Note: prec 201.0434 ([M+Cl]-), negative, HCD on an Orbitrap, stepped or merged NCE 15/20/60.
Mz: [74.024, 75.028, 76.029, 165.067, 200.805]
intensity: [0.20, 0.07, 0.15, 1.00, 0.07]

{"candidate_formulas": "C8H10N2O2 (-1.4 ppm)", "formula": "C8H10N2O2", "smiles": "O=C(O)C1CCn2cncc2C1"}
